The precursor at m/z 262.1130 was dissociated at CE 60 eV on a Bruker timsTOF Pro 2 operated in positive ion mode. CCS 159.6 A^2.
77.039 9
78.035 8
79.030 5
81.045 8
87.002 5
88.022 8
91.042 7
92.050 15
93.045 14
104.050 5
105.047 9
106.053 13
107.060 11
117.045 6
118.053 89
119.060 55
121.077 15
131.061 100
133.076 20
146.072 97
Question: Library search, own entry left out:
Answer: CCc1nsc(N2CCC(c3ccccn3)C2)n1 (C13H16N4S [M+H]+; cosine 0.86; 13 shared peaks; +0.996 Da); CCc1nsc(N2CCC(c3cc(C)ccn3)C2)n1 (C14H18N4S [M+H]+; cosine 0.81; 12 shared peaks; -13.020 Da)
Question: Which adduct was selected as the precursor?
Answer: [M+H]+
Question: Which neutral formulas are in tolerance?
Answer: C12H15N5S (+3.5 ppm), C11H17ClFN3O (+5.0 ppm), C6H17F2N5O2S (-5.3 ppm), C9H13F2N5O2 (+7.6 ppm); 16 CHNOPSFCl formulas within 10 ppm
Question: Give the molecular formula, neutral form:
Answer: C12H15N5S
Question: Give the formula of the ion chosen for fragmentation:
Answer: C12H16N5S+
Question: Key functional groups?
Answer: pyrrolidine
Question: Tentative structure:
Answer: CCc1nsc(N2CCC(c3cnccn3)C2)n1
